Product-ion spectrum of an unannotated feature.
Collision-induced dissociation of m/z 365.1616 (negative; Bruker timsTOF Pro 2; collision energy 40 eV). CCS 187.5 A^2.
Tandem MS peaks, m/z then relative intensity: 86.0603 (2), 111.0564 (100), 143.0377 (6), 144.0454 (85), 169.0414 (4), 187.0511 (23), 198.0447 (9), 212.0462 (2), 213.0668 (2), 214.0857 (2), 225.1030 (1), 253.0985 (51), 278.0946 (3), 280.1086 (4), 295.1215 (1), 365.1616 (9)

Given [M-H]-, one obtains M = 365.1616 + 1.0073 = 366.1689 Da.
Got 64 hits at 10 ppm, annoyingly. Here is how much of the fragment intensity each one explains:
C20H22N4O3 -0.9 ppm, 100%
C15H23ClN8O +1.5 ppm, 100%
C14H23N8O2P +2.0 ppm, 100%
C13H22N10OS -2.7 ppm, 100%
C13H19FN10O2 +3.4 ppm, 100%
Rather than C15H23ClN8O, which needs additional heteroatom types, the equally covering C20H22N4O3 is selected (-0.9 ppm, RDBE 12).
Consistent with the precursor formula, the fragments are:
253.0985 C15H13N2O2-, loss of C5H8N2O
198.0447 C11H6N2O2-, loss of C9H15N2O
187.0511 C10H7N2O2-, loss of C10H14N2O
169.0414 C10H5N2O-, loss of C10H16N2O2
144.0454 C9H6NO-, loss of C11H15N3O2
111.0564 C5H7N2O-, loss of C15H14N2O2
Proposed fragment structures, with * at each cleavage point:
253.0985 *C1CCCN(C(=O)c2cc(=O)c3ccccc3[nH]2)C1
187.0511 *N(*)C(=O)c1cc(=O)c2ccccc2[nH]1
144.0454 *c1cc(=O)c2ccccc2[nH]1
111.0564 *c1noc(C(C)C)n1
So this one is 2-{3-[5-(propan-2-yl)-1,2,4-oxadiazol-3-yl]piperidine-1-carbonyl}-1,4-dihydroquinolin-4-one, C20H22N4O3, with SMILES CC(C)c1nc(C2CCCN(C(=O)c3cc(=O)c4ccccc4[nH]3)C2)no1.
